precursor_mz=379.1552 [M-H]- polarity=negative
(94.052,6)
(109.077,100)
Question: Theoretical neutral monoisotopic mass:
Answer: 380.1631
Question: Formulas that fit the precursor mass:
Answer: C16H24N6O3S (-1.5 ppm), C10H23F3N6O6 (-1.7 ppm), C12H27ClF2N4O5 (-3.5 ppm), C16H29O8P (+6.5 ppm); 99 CHNOPSFCl formulas within 10 ppm
Question: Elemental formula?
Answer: C16H24N6O3S
Question: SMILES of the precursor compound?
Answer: CCn1nccc1N1CCCC(NS(=O)(=O)c2c[nH]c(C(C)C)n2)C1=O
Question: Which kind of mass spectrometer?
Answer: Bruker timsTOF Pro 2
Question: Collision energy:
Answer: 60 eV
Question: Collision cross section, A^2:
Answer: 193.8
